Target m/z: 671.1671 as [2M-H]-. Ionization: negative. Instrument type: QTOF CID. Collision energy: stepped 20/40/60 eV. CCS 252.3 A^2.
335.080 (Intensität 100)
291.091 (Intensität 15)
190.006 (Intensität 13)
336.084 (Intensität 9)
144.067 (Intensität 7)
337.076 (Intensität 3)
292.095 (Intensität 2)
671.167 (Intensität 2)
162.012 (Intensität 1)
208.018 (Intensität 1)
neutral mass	336.0877
formula	C16H17ClN2O4
smiles	O=C(O)CC1CN(C(=O)Cc2c[nH]c3cc(Cl)ccc23)CCO1
